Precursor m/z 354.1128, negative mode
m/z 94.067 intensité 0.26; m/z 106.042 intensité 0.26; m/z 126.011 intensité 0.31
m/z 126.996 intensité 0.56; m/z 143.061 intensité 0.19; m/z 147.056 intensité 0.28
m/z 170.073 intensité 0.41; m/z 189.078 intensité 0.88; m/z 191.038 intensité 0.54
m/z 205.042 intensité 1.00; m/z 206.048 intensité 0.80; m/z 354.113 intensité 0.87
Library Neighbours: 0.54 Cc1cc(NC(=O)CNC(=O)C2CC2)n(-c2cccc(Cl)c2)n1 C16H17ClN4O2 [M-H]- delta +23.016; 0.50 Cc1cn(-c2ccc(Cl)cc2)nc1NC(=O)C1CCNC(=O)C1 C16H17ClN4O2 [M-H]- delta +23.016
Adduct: [M-H]-
Neutral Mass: 355.1200
Candidate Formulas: C18H18ClN5O (+0.2 ppm), C23H17NO3 (-2.2 ppm), C13H24ClFN3O3P (-7.6 ppm), C24H15F2N (+7.9 ppm); 84 CHNOPSFCl formulas within 10 ppm
Formula: C18H18ClN5O
Fragments: 206.048 C10H9ClN3-; 191.038 C10H8ClN2-; 170.073 C10H8N3-; 147.056 C8H7N2O-; 106.042 C5H4N3-
Smiles: Cc1cc(NC(=O)C2CC2c2cnn(C)c2)nn1-c1cccc(Cl)c1
Instrument: Bruker timsTOF Pro 2
Collision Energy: 40 eV
Ccs: 200.7
